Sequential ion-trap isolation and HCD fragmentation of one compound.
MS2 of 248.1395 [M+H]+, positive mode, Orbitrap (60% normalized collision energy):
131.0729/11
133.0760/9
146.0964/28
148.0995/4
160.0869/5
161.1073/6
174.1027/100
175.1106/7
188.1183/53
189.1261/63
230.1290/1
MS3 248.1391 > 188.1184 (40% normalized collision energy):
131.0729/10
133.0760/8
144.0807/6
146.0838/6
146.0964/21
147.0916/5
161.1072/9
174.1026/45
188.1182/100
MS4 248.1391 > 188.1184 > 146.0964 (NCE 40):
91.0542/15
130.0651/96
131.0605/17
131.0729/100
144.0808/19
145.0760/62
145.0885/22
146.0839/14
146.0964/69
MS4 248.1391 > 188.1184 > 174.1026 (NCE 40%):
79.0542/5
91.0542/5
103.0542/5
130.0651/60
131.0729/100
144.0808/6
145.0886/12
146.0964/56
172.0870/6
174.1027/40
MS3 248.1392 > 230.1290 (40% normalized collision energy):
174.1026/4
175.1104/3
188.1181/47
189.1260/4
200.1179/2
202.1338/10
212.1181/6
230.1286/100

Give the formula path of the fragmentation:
C13H18N3O2+ -(C2H4O2)-> C11H14N3+ -(CH2N2)-> C10H12N+
C13H18N3O2+ -(C2H4O2)-> C11H14N3+ -(CH2)-> C10H12N3+
C13H18N3O2+ -(H2O)-> C13H16N3O+
{"formula": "C13H17N3O2", "smiles": "Cc1nc2c(c(C)nn2C)c(C)c1CCC(=O)O"}
